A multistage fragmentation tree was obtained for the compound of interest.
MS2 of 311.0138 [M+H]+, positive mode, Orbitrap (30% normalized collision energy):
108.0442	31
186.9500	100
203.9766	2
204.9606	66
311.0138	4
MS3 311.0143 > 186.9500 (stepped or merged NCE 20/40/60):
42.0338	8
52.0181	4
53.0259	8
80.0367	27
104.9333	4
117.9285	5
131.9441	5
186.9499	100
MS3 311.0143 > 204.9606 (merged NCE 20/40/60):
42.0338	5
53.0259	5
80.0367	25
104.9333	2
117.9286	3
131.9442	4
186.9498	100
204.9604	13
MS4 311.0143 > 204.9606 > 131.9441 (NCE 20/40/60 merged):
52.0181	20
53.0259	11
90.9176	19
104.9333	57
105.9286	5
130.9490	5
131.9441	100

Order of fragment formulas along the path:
C11H12BrN4O2+ -(C6H8N2O)-> C5H4BrN2O+
What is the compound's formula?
C11H11BrN4O2
SMILES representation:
c1(C)ccc(C=NNC(=O)c2c(Br)cnn2C)o1
